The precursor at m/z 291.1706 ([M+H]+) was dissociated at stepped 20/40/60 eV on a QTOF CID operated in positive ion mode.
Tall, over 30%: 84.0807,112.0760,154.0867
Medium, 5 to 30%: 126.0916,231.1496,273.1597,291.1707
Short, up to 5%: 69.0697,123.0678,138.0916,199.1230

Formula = C16H22N2O3
Smiles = COc1ccc(C)cc1NC(=O)C1CCCN(C(C)=O)C1
